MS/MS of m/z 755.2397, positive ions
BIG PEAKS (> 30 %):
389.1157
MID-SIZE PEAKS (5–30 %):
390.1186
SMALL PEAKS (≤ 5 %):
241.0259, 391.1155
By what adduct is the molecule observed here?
[2M+Na]+
Give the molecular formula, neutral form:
C17H22N2O5S
Elucidated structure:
COCC(C)(NC(=O)c1ccc(CNS(C)(=O)=O)o1)c1ccccc1
Instrument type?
Bruker timsTOF Pro 2
CE:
20/40/60 eV combined
CCS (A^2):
256.7
